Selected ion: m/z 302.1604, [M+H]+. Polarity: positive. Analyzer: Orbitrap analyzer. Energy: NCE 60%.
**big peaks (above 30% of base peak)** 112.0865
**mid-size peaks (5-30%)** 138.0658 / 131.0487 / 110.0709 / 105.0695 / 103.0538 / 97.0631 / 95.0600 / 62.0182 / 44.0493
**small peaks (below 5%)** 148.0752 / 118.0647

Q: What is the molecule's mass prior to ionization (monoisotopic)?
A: 301.1539
Q: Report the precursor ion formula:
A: C15H20N5O2+
Q: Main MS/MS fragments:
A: 138.0658 C6H8N3O+; 131.0487 C9H7O+; 112.0865 C5H10N3+; 110.0709 C5H8N3+; 105.0695 C8H9+; 97.0631 C4H7N3+; 95.0600 C5H7N2+; 44.0493 C2H6N+
Q: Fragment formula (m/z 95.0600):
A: C5H7N2+
Q: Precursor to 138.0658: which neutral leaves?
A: C9H12N2O
Q: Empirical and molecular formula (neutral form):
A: C15H19N5O2
Q: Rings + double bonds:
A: 9
Q: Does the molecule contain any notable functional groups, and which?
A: amide; urea; benzene ring; pyrazole
Q: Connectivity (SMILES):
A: Cc1cn(C)nc1NC(=O)NCCc1cccc(C(N)=O)c1
